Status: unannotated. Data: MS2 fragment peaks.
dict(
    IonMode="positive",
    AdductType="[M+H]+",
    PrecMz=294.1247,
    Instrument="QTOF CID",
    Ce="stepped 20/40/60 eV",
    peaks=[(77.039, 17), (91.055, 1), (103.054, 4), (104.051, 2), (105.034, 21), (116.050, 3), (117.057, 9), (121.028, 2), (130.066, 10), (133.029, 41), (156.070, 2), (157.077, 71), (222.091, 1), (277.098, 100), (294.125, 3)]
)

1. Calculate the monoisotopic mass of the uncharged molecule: 293.1164
2. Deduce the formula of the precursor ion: C17H16N3O2+
3. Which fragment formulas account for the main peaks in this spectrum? 277.098 C17H13N2O2+, 157.077 C10H9N2+, 133.029 C8H5O2+
4. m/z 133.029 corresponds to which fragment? C8H5O2+
5. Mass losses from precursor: H3N (ammonia) to 277.098
6. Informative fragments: 105.034 = benzoyl, 77.039 = phenyl
7. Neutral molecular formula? C17H15N3O2
8. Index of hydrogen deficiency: 12
9. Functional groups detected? amide; benzene ring; pyrazole
10. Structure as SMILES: c1cccc(-n2ccc(COc3ccccc3C(N)=O)n2)c1
